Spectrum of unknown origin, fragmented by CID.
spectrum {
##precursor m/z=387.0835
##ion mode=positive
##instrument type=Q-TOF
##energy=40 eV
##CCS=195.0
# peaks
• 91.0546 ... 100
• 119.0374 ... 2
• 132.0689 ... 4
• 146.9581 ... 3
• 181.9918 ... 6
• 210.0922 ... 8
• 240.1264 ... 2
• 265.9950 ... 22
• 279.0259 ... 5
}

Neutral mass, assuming [M+H]+: 387.0835 - 1.0073 = 386.0762 Da.
Of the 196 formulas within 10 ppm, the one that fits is C19H18N2O3S2 (+0.9 ppm, RDBE 12).
Annotated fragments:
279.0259 C12H11N2O2S2+, loss of C7H8O
265.9950 C11H8NO3S2+, loss of C8H11N
210.0922 C14H12NO+, loss of C5H7NO2S2
181.9918 C7H4NO3S+, loss of C12H15NS
91.0546 C7H7+, loss of C12H12N2O3S2; benzyl/tropylium
The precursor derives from N-benzyl-N-methyl-4-(thiophene-2-sulfonamido)benzamide (C19H18N2O3S2), SMILES CN(Cc1ccccc1)C(=O)c1ccc(NS(=O)(=O)c2cccs2)cc1.
